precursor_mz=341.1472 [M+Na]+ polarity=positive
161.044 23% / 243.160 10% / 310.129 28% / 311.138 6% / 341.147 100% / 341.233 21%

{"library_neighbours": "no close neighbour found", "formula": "C17H22N2O4", "precursor_ion": "C17H22N2NaO4+", "fragments": "311.138 C16H20N2NaO3+; 310.129 C16H19N2NaO3+; 161.044 C7H8NNaO2+", "neutral_losses": "CH2O (formaldehyde) to 311.138", "class": "Aminophenyl ethers", "smiles": "COc1cc(N)ccc1OCCCOc1ccc(N)cc1OC", "instrument": "Orbitrap ID-X", "collision_energy": "NCE 20%"}
